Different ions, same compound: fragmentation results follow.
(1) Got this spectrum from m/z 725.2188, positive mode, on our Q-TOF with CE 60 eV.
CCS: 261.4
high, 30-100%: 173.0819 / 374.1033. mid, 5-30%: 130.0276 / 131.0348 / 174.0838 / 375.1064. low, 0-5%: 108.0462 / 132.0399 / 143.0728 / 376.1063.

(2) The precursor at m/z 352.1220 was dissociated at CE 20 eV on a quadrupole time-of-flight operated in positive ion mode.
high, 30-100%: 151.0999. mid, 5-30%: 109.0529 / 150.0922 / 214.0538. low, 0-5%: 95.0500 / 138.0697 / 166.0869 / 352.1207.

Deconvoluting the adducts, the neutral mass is 351.1148 from 725.2188 as [2M+Na]+; 351.1147 from 352.1220 as [M+H]+.
FORMULA: C17H21NO5S
FRAGMENTS: from the [M+H]+ precursor, 214.0538 C9H12NO3S+; 151.0999 C9H13NO+; 150.0922 C9H12NO+; 109.0529 C6H7NO+
SMILES: c1(S(=O)(=O)Nc2ccccc2OCCC)cc(OC)ccc1OC
